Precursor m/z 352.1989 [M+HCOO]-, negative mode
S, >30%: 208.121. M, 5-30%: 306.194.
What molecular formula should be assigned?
C15H25N5O2
Annotated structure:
Cc1cc(CNC(=O)NCCC2(O)CCC2)nc(N(C)C)n1
What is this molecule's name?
1-{[2-(dimethylamino)-6-methylpyrimidin-4-yl]methyl}-3-[2-(1-hydroxycyclobutyl)ethyl]urea
Instrument:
Bruker timsTOF Pro 2
Collision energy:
20/40/60 eV combined
CCS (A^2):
192.1
